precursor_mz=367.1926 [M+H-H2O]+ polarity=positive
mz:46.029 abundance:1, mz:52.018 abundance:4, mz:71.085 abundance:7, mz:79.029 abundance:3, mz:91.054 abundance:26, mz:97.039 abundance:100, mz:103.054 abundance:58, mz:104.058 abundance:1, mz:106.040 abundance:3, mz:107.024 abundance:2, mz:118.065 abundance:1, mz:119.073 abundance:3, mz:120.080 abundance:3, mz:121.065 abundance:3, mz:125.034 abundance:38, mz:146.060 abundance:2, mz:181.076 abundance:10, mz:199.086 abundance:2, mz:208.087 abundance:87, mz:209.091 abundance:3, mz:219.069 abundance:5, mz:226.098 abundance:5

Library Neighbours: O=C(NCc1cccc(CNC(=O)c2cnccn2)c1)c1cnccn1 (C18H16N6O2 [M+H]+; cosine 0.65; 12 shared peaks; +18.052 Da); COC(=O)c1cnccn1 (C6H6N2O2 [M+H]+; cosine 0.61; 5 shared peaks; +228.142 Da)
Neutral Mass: 384.1969
Formula: C19H25BN4O4
Name: Bortezomib
Smiles: CC(C)CC(NC(=O)C(Cc1ccccc1)NC(=O)c1cnccn1)B(O)O
Instrument: Orbitrap ID-X
Collision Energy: NCE 60
